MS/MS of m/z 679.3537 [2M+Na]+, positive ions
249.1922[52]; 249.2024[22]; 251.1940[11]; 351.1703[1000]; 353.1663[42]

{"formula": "C16H28N2O3S", "instrument": "Bruker timsTOF Pro 2", "collision_energy": "60 eV", "ccs": "269.5"}
